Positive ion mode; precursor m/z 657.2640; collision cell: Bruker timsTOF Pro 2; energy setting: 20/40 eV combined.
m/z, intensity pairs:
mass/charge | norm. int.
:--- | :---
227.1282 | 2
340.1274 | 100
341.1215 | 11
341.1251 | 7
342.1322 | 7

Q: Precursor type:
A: [2M+Na]+
Q: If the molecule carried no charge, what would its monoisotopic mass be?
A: 317.1376
Q: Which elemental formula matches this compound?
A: C16H19N3O4
Q: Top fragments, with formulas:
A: 340.1274 C16H19N3NaO4+
Q: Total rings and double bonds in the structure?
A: 9
Q: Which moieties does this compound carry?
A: carboxylic acid; amide; methoxy; benzene ring; pyrazole
Q: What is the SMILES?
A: CCn1nc(C)c(C(=O)Nc2ccc(C(=O)O)c(OC)c2)c1C
